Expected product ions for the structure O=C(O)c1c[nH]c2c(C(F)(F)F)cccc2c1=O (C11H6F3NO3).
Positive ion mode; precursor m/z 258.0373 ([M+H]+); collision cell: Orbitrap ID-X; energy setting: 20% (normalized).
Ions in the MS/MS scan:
s (over 30%): 258.037 [C11H7F3NO3+] | m (5 to 30%): 240.027 [C11H5F3NO2+] | w (up to 5%): 220.021 [C11H4F2NO2+]
